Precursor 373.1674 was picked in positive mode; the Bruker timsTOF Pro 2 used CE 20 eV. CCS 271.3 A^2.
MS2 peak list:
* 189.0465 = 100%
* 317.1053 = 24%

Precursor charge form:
[M+H]+
Provide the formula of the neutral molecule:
C19H21FN4O3
Which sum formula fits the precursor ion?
C19H22FN4O3+
In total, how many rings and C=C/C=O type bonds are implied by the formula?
11
Which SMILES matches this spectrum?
c1[nH]nc(-c2ccc(F)cc2)c1C(=O)NCc1cc(COC(C)(C)C)on1
Compound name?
N-({5-[(tert-butoxy)methyl]-1,2-oxazol-3-yl}methyl)-3-(4-fluorophenyl)-1H-pyrazole-4-carboxamide
